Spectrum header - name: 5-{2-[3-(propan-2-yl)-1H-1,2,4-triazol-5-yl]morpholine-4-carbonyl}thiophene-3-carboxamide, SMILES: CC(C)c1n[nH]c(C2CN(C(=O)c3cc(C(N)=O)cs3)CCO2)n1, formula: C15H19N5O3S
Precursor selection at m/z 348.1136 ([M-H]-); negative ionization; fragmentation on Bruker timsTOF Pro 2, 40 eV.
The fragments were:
348.1151 <61> C15H18N5O3S- | 305.1085 <74> C14H17N4O2S- | 218.0766 <87> | 177.1146 <164> C9H13N4- | 177.0780 <124> C8H9N4O- | 152.0827 <277> C7H10N3O- | 150.0675 <36> C7H8N3O- | 136.0878 <38> C7H10N3- | 126.9856 <81> | 126.0016 <999> C5H4NOS- | 124.0876 <185> C6H10N3- | 82.9966 <204> C4H3S-
